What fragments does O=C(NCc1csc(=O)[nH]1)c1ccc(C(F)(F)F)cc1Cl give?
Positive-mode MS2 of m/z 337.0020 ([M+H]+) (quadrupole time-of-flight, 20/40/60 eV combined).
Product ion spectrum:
dominant: m/z 224.0090 [C8H6ClF3NO+]; 206.9828; 114.0014; 178.9877 [C7H3ClF3+]
intermediate: m/z 337.0032 [C12H9ClF3N2O2S+]; 70.0295
minor: m/z 144.0186 [C7H3F3+]; 70.9957
